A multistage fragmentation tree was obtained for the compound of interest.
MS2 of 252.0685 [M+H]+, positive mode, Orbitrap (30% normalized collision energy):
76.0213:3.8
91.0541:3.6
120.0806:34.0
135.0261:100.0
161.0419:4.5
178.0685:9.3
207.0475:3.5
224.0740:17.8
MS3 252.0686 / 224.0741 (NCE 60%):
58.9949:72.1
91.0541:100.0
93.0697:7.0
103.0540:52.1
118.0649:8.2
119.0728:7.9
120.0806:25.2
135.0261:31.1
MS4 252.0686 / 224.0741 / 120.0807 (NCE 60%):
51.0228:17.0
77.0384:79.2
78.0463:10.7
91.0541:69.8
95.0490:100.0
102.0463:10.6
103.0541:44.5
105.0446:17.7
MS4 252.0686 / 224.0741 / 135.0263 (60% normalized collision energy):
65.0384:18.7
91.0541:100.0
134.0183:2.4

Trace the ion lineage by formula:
C12H14NO3S+, minus CO gives C11H14NO2S+, minus C3H4O2S gives C8H10N+
C12H14NO3S+, minus CO gives C11H14NO2S+, minus C3H7NO2 gives C8H7S+
Predicted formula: C12H13NO3S. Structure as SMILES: O=C(O)C1CSC(Cc2ccccc2)C(=O)N1.
